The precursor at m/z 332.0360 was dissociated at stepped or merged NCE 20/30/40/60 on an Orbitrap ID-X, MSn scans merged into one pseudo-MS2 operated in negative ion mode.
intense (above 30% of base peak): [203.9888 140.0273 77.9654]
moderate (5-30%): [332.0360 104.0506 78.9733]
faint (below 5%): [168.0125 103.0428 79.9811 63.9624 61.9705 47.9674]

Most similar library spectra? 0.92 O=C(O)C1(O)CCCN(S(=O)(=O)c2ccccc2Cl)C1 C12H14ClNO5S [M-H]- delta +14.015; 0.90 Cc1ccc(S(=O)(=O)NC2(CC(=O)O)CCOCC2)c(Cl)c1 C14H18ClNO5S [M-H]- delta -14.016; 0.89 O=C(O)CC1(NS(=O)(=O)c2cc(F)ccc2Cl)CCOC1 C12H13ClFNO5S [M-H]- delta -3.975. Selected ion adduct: [M-H]-. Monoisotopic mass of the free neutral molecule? 333.0438. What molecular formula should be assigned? C13H16ClNO5S. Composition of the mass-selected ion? C13H15ClNO5S-. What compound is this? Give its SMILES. Cc1ccc(Cl)c(S(=O)(=O)NC2(CC(=O)O)CCOC2)c1.
